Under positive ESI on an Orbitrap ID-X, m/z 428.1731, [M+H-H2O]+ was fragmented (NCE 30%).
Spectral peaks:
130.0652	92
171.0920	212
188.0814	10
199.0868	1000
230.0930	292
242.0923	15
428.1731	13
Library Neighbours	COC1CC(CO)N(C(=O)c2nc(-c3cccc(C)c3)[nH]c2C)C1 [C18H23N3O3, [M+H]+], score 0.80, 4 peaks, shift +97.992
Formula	C24H23N5O4
Fragments	230.0930 C12H12N3O2+, 199.0868 C12H11N2O+, 171.0920 C11H11N2+, 130.0652 C9H8N+
Rdbe	16
Class	Organoheterocyclic compounds > Diazanaphthalenes > Benzodiazines
Np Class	Alkaloids / Anthranilic acid alkaloids / Quinazoline alkaloids
Smiles	CC1NC2N(C1=O)c1ccccc1C2(O)CC1C(=O)NC(C)c2nc3ccccc3c(=O)n21
Name	Fumiquinazoline a
Main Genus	Aspergillus
